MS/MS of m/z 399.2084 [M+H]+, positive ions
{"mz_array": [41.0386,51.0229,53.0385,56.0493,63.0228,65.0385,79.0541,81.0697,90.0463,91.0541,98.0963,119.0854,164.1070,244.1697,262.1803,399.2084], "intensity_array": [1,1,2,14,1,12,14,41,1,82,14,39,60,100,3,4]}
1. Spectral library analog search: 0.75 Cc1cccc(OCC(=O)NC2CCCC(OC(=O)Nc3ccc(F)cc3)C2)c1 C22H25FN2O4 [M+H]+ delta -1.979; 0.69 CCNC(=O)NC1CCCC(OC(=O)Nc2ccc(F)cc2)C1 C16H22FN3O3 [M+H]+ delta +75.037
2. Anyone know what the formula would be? C23H27FN2O3
3. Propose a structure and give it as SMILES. CCC(C(=O)NC1CCCC(OC(=O)Nc2ccc(F)cc2)C1)c1ccccc1
4. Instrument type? Orbitrap ID-X, MSn scans merged into one pseudo-MS2
5. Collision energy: NCE 15/20/40/60 merged
